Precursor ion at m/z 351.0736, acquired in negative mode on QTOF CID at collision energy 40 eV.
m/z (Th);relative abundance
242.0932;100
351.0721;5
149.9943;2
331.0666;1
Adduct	[M-H]-
Neutral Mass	352.0806
Formula	C15H14F2N4O2S
Smiles	O=C(Nc1nnc(C(F)F)s1)C1CCCN1C(=O)c1ccccc1
